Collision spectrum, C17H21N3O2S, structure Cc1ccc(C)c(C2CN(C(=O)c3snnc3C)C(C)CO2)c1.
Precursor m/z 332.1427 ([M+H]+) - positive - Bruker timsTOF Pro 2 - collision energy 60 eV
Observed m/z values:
79.056 -> I=0.06
84.045 -> I=0.36 C4H6NO+
91.055 -> I=1.00 C7H7+
103.055 -> I=0.07 C8H7+
105.071 -> I=0.39 C8H9+
107.086 -> I=0.23 C8H11+
115.055 -> I=0.40 C9H7+
116.050 -> I=0.08
116.062 -> I=0.45 C9H8+
119.086 -> I=0.33 C9H11+
127.055 -> I=0.09 C10H7+
128.063 -> I=0.17 C10H8+
129.070 -> I=0.32 C10H9+
131.086 -> I=0.42 C10H11+
133.102 -> I=0.08 C10H13+
141.058 -> I=0.07 C10H7N+
141.071 -> I=0.09 C11H9+
154.066 -> I=0.08 C11H8N+
155.086 -> I=0.08 C12H11+
156.082 -> I=0.24 C11H10N+
